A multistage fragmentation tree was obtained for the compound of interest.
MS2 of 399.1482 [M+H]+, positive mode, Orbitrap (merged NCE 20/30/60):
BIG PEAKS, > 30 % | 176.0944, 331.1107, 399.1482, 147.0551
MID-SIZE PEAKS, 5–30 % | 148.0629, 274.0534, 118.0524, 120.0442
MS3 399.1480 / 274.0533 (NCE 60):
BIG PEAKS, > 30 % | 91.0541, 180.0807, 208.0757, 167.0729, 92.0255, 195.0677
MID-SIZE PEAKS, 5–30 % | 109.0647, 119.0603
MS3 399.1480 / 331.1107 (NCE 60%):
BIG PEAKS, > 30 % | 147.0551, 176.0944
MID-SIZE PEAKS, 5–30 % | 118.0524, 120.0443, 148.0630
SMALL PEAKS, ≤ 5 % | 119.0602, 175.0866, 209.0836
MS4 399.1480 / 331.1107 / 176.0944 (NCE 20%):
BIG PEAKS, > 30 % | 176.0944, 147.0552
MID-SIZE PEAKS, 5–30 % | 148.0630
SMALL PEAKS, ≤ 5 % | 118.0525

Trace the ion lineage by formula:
C20H23N4O3S+, minus C6H11N3 gives C14H12NO3S+
C20H23N4O3S+, minus C3H4N2 gives C17H19N2O3S+, minus C7H7O2S gives C10H12N2O+
{"formula": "C20H22N4O3S", "smiles": "S(=O)(=O)(Nc1ccccc1C(=O)NCCCn1ccnc1)c1ccc(C)cc1"}
